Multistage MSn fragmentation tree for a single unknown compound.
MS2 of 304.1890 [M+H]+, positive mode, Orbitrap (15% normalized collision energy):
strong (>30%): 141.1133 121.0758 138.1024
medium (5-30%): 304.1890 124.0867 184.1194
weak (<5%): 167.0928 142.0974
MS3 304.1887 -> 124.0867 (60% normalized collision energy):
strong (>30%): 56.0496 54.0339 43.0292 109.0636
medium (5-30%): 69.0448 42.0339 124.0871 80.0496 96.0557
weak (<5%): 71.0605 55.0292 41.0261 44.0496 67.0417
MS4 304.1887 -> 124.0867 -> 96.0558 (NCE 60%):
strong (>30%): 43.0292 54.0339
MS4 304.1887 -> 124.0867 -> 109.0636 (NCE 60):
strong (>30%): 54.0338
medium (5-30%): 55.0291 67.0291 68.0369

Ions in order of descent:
C14H22N7O+ -(C8H12N4O)-> C6H10N3+ -(C2H4)-> C4H6N3+
C14H22N7O+ -(C8H12N4O)-> C6H10N3+ -(CH3)-> C5H7N3+
1. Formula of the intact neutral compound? C14H21N7O
2. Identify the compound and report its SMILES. CCc1nc(C(C)NC(=O)NC2CCCc3cn[nH]c32)n[nH]1
